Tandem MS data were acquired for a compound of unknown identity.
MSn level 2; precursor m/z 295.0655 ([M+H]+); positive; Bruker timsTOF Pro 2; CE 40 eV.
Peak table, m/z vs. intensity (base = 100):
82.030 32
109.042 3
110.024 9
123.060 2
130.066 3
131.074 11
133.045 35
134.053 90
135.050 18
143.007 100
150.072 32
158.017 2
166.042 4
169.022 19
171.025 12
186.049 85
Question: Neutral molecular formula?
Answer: C14H12ClFN2O2
Question: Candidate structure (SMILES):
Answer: O=C(Cc1ccon1)NC1CC1c1c(F)cccc1Cl
Question: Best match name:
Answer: N-[(1R,2S)-2-(2-chloro-6-fluorophenyl)cyclopropyl]-2-(1,2-oxazol-3-yl)acetamide
